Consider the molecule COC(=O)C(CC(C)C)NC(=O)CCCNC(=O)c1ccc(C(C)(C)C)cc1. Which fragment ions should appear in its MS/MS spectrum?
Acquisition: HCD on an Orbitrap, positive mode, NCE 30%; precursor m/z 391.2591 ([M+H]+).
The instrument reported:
strong (>30%): 161.0960 [C11H13O+]
medium (5-30%): 149.0233 213.1598 [C11H21N2O2+] 214.1440 [C11H20NO3+] 246.1489 [C15H20NO2+]
weak (<5%): 86.0962 [C5H12N+] 146.1176 [C7H16NO2+]
